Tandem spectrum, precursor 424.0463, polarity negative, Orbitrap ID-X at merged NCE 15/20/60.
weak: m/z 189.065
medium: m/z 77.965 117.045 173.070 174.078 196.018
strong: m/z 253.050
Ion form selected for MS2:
[M-H]-
What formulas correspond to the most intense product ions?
77.965 NO2S-
The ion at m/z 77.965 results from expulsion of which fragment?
C15H12F2N6S
Assigned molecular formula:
C15H13F2N7O2S2
What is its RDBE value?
12
Class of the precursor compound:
Benzenesulfonamides
Name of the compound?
Cdk1/2 Inhibitor III
Which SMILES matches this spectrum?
Nc1nc(Nc2ccc(S(N)(=O)=O)cc2)nn1C(=S)Nc1c(F)cccc1F
